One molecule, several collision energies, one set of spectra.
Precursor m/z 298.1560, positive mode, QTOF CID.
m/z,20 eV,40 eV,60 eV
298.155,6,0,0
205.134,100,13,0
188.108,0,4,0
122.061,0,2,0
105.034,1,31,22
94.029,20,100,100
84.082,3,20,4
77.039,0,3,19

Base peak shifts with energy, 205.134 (C12H17N2O+) first, then 94.029 (C5H4NO+) at the top of the ramp.
Give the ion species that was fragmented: [M+H]+
Top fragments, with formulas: 205.134 C12H17N2O+; 105.034 C7H5O+; 94.029 C5H4NO+; 84.082 C5H10N+; 77.039 C6H5+
Which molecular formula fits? C17H19N3O2
Structure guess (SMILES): O=C(NC1CCN(C(=O)c2cc[nH]c2)CC1)c1ccccc1
Molecule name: N-[1-(1H-pyrrole-3-carbonyl)piperidin-4-yl]benzamide
